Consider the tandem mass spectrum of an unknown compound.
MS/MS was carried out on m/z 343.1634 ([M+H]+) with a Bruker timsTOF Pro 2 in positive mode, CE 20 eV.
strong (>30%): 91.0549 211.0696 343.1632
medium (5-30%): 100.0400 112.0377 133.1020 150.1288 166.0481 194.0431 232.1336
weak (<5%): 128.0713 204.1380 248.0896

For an [M+H]+ ion, the uncharged species has mass 343.1634 - 1.0073 = 342.1561 Da.
Candidates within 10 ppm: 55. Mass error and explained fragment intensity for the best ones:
C17H21F3N2O2 +1.8 ppm, 100%
C15H18N8O2 +2.5 ppm, 100%
C19H22N2O4 -5.4 ppm, 100%
Peak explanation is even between C17H21F3N2O2 and C15H18N8O2. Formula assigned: C17H21F3N2O2 (+1.8 ppm, RDBE 7).
Formulas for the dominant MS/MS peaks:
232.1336 C14H18NO2+, loss of C3H4F3N
211.0696 C7H10F3N2O2+, loss of C10H12
194.0431 C7H7F3NO2+, loss of C10H15N
112.0377 C3H5F3N+, loss of C14H17NO2
100.0400 C4H6NO2+, loss of C13H16F3N
Putative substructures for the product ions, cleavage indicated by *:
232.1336 *C(=O)CC(*)C(=O)NC(C)CCc1ccccc1
211.0696 *NC(=O)C1CC(=O)N(CC(F)(F)F)C1
194.0431 *C(=O)C1CC(=O)N(CC(F)(F)F)C1
112.0377 *CN(*)CC(F)(F)F
Spectrum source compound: CC(CCc1ccccc1)NC(=O)C1CC(=O)N(CC(F)(F)F)C1, C17H21F3N2O2.
